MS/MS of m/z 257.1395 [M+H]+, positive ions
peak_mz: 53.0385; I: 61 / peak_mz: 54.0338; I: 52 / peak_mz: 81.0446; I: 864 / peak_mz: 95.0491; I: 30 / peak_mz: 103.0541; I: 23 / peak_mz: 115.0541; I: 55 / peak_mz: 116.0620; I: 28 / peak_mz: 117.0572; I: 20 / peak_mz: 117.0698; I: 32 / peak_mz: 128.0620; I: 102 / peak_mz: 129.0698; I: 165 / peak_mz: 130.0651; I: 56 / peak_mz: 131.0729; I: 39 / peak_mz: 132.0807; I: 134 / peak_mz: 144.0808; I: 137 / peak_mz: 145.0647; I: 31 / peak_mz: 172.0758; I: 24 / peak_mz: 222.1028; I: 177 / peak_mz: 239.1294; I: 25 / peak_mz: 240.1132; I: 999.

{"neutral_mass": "256.1324", "candidate_formulas": "C14H16N4O (-0.7 ppm), C6H18ClFN8 (-1.9 ppm), C13H20O5 (+4.5 ppm); 6 CHNOPSFCl formulas within 5 ppm", "formula": "C14H16N4O", "groups": "amide; primary amine; benzene ring; pyrazole", "smiles": "NC1c2ccccc2CC1NC(=O)Cn1cccn1", "instrument": "Orbitrap ID-X, MSn scans merged into one pseudo-MS2", "collision_energy": "stepped or merged NCE 15/20/40/60"}
